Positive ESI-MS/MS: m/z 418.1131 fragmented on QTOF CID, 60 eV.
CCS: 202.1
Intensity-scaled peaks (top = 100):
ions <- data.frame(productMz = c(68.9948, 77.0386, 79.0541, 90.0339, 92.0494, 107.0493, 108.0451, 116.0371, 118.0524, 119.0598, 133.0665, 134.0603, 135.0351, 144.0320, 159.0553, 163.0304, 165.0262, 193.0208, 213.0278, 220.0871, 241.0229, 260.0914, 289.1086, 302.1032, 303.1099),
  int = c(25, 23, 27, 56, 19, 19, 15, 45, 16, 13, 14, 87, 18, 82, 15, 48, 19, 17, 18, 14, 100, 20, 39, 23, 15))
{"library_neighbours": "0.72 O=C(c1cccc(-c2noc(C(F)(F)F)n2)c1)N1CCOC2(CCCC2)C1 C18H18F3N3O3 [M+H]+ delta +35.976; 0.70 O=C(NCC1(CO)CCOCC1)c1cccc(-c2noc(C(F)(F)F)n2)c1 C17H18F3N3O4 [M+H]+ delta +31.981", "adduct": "[M+H]+", "candidate_formulas": "C19H14F3N5O3 (+2.3 ppm), C21H20FNO5S (+2.9 ppm), C22H19N5S2 (-5.7 ppm), C14H17F2N7O4S (+6.6 ppm), C14H25FNO8PS (+8.6 ppm); 207 CHNOPSFCl formulas within 10 ppm", "formula": "C19H14F3N5O3", "precursor_ion": "C19H15F3N5O3+", "fragments": "241.0229 C10H4F3N2O2+, 90.0339 C6H4N+, 79.0541 C6H7+", "groups": "amide, benzene ring, furan, pyrazole, trifluoromethyl", "smiles": "Cc1ccc(-c2n[nH]c(NC(=O)c3cccc(-c4noc(C(F)(F)F)n4)c3)c2C)o1"}
